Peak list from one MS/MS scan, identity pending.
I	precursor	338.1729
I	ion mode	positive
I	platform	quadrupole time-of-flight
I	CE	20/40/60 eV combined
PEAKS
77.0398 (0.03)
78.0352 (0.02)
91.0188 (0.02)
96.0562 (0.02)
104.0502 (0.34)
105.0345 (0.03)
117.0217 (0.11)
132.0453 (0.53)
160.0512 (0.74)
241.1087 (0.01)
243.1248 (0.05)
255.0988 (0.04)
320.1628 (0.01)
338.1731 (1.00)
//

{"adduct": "[M+H]+", "formula": "C17H19N7O", "smiles": "Cn1nnc2cc(C(=O)N3CCC(Nc4cccnn4)CC3)ccc21"}
